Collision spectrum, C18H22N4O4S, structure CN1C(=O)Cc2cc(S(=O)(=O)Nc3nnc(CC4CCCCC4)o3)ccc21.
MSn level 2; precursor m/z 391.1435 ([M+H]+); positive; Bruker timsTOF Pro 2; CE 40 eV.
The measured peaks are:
91.055 (4), 117.058 (3), 118.066 (7), 134.060 (2), 146.061 (100), 162.056 (78), 210.023 (15)
CCS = 201.4
